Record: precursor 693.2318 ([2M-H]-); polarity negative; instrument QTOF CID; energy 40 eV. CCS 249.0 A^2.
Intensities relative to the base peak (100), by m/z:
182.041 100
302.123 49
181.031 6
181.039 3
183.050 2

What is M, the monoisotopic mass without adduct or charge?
347.1191
Molecular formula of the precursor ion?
C36H41N2O8S2-
What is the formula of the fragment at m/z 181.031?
C9H9O2S-
Chemical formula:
C18H21NO4S
Give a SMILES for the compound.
CCN(c1ccccc1)S(=O)(=O)c1ccc(C(C)(C)C(=O)O)cc1
